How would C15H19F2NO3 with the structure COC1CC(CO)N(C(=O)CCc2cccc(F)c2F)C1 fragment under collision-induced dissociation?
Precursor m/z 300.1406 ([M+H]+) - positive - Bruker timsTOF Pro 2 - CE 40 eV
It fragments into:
DOMINANT (30-100%): 100.077 [C5H10NO+], 132.103 [C6H14NO2+], 141.052 [C8H7F2+]
INTERMEDIATE (5-30%): 82.066 [C5H8N+], 101.040, 114.092 [C6H12NO+], 121.046, 127.036 [C7H5F2+]
MINOR (0-5%): 80.051, 91.055, 115.036 [C6H5F2+]
CCS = 161.8
